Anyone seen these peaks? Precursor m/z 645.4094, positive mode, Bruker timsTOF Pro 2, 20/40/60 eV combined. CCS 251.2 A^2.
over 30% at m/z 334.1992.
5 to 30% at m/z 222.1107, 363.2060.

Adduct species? [2M+Na]+. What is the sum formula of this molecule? C17H29NO4. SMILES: COC1CCCC(OC(=O)CC(C)NC(=O)C2CCCC2)C1. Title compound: 3-methoxycyclohexyl 3-(cyclopentylformamido)butanoate.
